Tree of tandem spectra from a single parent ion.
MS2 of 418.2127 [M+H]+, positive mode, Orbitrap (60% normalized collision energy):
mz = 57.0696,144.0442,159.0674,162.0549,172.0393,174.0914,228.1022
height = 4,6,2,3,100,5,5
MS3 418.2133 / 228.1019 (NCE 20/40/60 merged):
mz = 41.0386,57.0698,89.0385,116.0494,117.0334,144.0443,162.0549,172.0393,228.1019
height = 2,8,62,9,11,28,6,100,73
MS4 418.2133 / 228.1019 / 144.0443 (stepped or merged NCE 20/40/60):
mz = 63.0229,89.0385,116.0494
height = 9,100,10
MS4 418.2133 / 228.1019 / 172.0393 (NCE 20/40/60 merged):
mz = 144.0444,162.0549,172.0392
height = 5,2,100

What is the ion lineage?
C25H28N3O3+, minus C11H14N2O gives C14H14NO2+, minus C5H8O gives C9H6NO+
C25H28N3O3+, minus C11H14N2O gives C14H14NO2+, minus C4H8 gives C10H6NO2+
Q: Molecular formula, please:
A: C25H27N3O3
Q: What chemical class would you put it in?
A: Isoquinolones and derivatives
Q: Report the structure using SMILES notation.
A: CC(C)Cn1cc(C(=O)NCCc2c[nH]c3ccc(OC)cc23)c2ccccc2c1=O
